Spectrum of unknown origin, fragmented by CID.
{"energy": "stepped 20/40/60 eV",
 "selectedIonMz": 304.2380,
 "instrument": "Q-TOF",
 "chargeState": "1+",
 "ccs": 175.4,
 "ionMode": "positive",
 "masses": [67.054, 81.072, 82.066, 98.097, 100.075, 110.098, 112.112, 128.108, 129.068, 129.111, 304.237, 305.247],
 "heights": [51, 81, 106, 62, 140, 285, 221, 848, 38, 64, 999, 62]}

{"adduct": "[M+H]+", "formula": "C18H29N3O", "smiles": "NCC1CN(CC2(O)CCCNCC2)CC1c1ccccc1", "name": "4-{[(3R,4R)-3-(aminomethyl)-4-phenylpyrrolidin-1-yl]methyl}azepan-4-ol"}
